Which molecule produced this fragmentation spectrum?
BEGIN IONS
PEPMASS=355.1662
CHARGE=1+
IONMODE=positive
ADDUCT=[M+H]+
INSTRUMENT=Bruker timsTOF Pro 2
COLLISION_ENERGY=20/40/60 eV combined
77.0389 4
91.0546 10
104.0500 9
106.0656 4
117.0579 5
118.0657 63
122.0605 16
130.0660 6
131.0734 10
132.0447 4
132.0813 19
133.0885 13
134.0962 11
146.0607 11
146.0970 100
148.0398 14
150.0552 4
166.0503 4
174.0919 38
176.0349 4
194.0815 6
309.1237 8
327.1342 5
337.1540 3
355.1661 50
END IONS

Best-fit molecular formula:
C20H22N2O4
Structure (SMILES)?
CCOC(=O)Nc1cccc(OCC(=O)N2CCCc3ccccc32)c1
